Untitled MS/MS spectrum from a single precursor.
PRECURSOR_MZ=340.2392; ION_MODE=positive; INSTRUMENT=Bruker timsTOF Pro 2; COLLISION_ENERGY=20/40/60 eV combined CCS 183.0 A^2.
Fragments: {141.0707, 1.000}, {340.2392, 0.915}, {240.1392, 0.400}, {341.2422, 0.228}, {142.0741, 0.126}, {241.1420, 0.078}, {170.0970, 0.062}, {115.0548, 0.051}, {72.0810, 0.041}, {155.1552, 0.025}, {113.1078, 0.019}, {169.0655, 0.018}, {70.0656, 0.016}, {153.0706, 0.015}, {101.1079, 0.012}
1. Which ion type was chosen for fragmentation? [M+H]+
2. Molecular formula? C21H29N3O
3. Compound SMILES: CC(CNC(=O)Cc1ccc2ccccc2c1)CN1CCN(C)CC1
